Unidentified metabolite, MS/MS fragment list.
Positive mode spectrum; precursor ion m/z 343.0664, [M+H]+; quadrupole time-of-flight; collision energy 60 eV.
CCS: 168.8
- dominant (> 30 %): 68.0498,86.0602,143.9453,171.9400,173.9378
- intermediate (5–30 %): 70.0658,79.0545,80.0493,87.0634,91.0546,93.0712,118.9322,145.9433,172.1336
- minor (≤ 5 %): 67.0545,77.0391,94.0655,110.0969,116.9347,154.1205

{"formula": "C14H19BrN2O3", "smiles": "O=C(c1cc(Br)c[nH]1)N1CC(O)CC1C1CCCOC1"}
